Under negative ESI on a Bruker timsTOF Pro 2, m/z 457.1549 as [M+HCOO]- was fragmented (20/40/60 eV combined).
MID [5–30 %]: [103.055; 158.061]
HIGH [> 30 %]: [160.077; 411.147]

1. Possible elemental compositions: C21H24N4O3S (-0.5 ppm), C23H25ClN2O3 (+3.2 ppm), C21H27ClF2N2S (+3.7 ppm), C11H22F6N8S (-6.2 ppm), C13H20F4N8O3 (-6.7 ppm); 159 CHNOPSFCl formulas within 10 ppm
2. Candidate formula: C23H25ClN2O3
3. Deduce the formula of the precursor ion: C24H26ClN2O5-
4. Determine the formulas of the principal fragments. 411.147 C23H24ClN2O3-, 160.077 C10H10NO-, 103.055 C8H7-
5. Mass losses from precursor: CH2O2 (formic acid from the adduct) to 411.147
6. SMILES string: CN1CC(C(=O)NCC2(c3cccc(Cl)c3)CCOCC2)c2ccccc2C1=O
7. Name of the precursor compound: N-{[4-(3-chlorophenyl)oxan-4-yl]methyl}-2-methyl-1-oxo-1,2,3,4-tetrahydroisoquinoline-4-carboxamide
